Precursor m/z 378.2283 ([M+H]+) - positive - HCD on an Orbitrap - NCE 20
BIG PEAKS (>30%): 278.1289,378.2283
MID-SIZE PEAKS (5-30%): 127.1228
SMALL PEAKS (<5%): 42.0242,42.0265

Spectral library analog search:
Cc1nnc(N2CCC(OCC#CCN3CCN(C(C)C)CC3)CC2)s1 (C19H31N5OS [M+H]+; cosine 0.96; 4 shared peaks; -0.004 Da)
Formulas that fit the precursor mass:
C14H31N7O3S (+0.3 ppm), C22H27N5O (-1.4 ppm), C19H36FNOS2 (-3.2 ppm); 16 CHNOPSFCl formulas within 5 ppm
Proposed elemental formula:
C22H27N5O
Functional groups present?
methoxy; tertiary amine; benzene ring; piperazine; pyrimidine
Compound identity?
2-(4-methoxyphenyl)-N-[2-(4-methylpiperazin-1-yl)ethyl]quinazolin-4-amine
What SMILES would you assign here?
c1(-c2ccc(OC)cc2)nc(NCCN2CCN(C)CC2)c2ccccc2n1
